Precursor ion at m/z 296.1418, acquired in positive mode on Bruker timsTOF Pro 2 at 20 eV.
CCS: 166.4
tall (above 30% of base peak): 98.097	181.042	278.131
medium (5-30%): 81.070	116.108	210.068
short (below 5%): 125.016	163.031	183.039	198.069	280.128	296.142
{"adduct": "[M+H]+", "formula": "C16H22ClNO2", "smiles": "O=C(CCCc1ccc(Cl)cc1)NCC1CCCC1O"}
